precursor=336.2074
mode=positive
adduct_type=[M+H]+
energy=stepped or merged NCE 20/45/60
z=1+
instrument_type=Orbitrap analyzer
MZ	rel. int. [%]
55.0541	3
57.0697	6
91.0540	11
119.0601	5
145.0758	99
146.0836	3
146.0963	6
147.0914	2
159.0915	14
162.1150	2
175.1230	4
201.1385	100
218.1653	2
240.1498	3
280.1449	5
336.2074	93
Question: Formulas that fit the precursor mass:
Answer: C13H27ClFN7 (+0.2 ppm), C21H25N3O (+1.1 ppm), C19H30NO2P (-3.9 ppm); 11 CHNOPSFCl formulas within 5 ppm
Question: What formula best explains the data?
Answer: C21H25N3O
Question: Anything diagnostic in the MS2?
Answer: 91.0540 = benzyl/tropylium, 57.0697 = butyl cation
Question: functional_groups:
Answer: amide; benzene ring; imidazole
Question: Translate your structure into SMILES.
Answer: CC(C)Cn1c(C(C)NC(=O)Cc2ccccc2)nc2ccccc21
